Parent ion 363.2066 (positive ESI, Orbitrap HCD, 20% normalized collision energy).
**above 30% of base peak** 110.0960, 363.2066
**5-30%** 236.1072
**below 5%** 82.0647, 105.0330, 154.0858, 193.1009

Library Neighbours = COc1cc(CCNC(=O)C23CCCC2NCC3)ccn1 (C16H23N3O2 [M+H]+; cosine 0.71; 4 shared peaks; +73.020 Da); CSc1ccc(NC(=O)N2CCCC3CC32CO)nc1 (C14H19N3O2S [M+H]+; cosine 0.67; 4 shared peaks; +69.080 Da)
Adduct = [M+H]+
Candidate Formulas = C23H26N2O2 (-0.3 ppm), C15H28ClFN6O (-1.1 ppm), C15H30N4O4S (+1.5 ppm); 21 CHNOPSFCl formulas within 5 ppm
Formula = C23H26N2O2
Precursor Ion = C23H27N2O2+
Fragments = 236.1072 C16H14NO+, 193.1009 C15H13+, 110.0960 C7H12N+
Class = 1-phenyltetrahydroisoquinolines
Smiles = O=C(OC1CN2CCC1CC2)N1CCc2ccccc2C1c1ccccc1
Name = Solifenacin
